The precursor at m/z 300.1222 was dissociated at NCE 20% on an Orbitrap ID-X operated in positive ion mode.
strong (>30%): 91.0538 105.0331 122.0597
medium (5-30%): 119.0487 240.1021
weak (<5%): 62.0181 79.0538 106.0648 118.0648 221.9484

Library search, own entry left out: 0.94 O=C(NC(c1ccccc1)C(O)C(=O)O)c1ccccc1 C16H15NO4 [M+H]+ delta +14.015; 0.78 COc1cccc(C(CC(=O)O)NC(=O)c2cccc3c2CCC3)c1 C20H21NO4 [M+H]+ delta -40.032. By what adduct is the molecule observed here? [M+H]+. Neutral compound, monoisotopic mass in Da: 299.1158. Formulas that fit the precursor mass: C15H19F2NOS (-2.1 ppm), C10H14FN7O3 (+2.4 ppm), C17H17NO4 (-2.8 ppm), C9H19ClFN5O3 (-3.8 ppm); 16 CHNOPSFCl formulas within 5 ppm. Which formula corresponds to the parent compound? C17H17NO4. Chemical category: Benzoic acids and derivatives. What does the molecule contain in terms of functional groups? ester, amide, alcohol, methoxy, benzene ring. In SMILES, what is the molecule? COC(=O)C(O)C(NC(=O)c1ccccc1)c1ccccc1.
